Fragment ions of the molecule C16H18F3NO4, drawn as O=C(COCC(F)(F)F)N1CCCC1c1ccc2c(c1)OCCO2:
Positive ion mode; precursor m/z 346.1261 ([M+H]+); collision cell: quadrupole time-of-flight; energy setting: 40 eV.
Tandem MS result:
(189.092 : 100)
(182.079 : 5)
(174.068 : 18)
(149.060 : 10)
(145.065 : 9)
(133.065 : 7)
(117.070 : 14)
(113.021 : 11)
